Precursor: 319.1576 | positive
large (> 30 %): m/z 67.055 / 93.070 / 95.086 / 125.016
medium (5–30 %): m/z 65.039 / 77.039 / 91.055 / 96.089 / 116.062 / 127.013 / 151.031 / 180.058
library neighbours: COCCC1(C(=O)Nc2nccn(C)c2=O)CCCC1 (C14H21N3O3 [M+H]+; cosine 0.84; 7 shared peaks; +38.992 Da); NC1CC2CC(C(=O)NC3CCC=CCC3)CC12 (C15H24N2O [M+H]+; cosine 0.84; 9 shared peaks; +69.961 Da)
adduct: [M+H]+
neutral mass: 318.1499
formula: C18H23ClN2O
smiles: O=C(CNC1(c2cccc(Cl)c2)CC1)NC(C1CC1)C1CC1
instrument: Bruker timsTOF Pro 2
collision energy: 40 eV
ccs: 186.0
